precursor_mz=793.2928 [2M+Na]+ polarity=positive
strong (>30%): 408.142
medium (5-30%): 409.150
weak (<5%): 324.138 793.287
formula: C21H23NO6
fragments: 408.142 C21H23NNaO6+
rdbe: 11
instrument: Bruker timsTOF Pro 2
collision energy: 20/40/60 eV combined
ccs: 287.6
